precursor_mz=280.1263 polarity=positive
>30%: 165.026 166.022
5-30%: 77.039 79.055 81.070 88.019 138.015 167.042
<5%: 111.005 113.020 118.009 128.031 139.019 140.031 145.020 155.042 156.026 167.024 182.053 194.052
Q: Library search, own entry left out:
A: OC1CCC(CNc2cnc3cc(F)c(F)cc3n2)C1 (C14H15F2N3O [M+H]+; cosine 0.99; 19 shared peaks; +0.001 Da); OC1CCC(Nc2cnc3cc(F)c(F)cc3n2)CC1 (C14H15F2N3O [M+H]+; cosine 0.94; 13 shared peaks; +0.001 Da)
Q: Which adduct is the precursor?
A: [M+H]+
Q: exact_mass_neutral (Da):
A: 279.1183
Q: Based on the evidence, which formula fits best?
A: C14H15F2N3O
Q: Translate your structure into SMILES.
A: Fc1cc2nc(NCC3CCCC3O)cnc2cc1F
Q: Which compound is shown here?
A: 2-{[(6,7-difluoroquinoxalin-2-yl)amino]methyl}cyclopentan-1-ol
Q: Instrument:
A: Bruker timsTOF Pro 2
Q: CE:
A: 60 eV
Q: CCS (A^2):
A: 160.8
